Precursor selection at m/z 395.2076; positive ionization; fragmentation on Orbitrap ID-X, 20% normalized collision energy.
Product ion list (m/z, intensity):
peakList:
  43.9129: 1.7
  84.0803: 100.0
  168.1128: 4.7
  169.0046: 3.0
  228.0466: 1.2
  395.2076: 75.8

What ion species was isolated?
[M+H]+
Neutral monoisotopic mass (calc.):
394.2005
Suggest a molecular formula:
C22H26N4O3
Fragmentation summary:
168.1128 C8H14N3O+, 84.0803 C5H10N+
Structure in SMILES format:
CN1CCCC1C(=O)N1CCN(C(=O)c2ccc(Oc3ccccc3)cn2)CC1
Proper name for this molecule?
1-(1-methylpyrrolidine-2-carbonyl)-4-(5-phenoxypyridine-2-carbonyl)piperazine
